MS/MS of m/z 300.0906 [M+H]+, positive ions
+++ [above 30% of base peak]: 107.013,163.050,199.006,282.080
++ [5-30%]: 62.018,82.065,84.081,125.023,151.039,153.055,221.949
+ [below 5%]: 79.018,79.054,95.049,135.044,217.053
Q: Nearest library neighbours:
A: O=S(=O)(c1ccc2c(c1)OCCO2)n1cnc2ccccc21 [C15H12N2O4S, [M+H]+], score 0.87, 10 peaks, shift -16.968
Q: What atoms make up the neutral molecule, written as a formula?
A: C13H17NO5S
Q: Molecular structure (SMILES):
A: O=S(=O)(c1ccc2c(c1)OCCO2)N1CCC(C)(O)C1
Q: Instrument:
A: Orbitrap ID-X
Q: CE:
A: NCE 20/30/60 merged
